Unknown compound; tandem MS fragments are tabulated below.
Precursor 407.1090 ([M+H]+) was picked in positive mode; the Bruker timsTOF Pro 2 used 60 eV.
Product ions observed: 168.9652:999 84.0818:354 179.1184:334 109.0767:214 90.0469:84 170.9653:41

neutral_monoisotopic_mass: 406.1004. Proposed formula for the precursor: C18H24BrN4O2+. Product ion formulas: 179.1184 C10H15N2O+, 168.9652 C7H6Br+, 109.0767 C6H9N2+, 90.0469 C7H6+, 84.0818 C5H10N+. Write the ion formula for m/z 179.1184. C10H15N2O+. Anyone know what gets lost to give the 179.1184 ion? C8H9BrN2O. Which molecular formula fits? C18H23BrN4O2. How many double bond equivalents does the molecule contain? 9. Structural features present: urea; benzene ring; aryl bromide. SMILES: C(NC(=O)NC1(c2noc(C(C)C)n2)CCCC1)c1ccc(Br)cc1.
